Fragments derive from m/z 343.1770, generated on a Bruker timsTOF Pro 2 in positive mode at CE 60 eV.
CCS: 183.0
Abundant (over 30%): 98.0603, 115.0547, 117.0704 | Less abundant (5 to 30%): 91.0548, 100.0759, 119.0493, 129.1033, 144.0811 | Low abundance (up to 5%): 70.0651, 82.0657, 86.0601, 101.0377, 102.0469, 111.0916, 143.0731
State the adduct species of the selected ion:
[M+H]+
Neutral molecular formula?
C18H22N4O3
Which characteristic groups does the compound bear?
amide, urea, benzene ring, pyrrolidine
In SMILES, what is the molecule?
CNC(=O)C1CCN(C(=O)NCc2coc(-c3ccc(C)cc3)n2)C1
